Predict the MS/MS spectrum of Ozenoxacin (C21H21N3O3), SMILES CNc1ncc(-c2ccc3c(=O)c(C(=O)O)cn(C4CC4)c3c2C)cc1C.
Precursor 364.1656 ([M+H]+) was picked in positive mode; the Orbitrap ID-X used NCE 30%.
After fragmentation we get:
MAJOR (above 30% of base peak):
320.1751 [C20H22N3O+]
MODERATE (5-30%):
278.1284 [C17H16N3O+]
MINOR (below 5%):
364.1649 [C21H22N3O3+], 279.1361
